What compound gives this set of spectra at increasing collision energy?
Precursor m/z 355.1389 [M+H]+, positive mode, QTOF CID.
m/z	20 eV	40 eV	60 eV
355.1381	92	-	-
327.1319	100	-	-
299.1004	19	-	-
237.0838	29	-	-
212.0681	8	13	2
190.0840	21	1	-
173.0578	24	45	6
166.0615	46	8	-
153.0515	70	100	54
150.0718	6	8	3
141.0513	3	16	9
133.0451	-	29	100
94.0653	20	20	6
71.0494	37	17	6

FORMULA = C16H17F3N4O2
SMILES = O=C(NCCc1ccc(C(F)(F)F)cc1)c1cn(C2CCOC2)nn1
NAME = 1-(oxolan-3-yl)-N-{2-[4-(trifluoromethyl)phenyl]ethyl}-1H-1,2,3-triazole-4-carboxamide
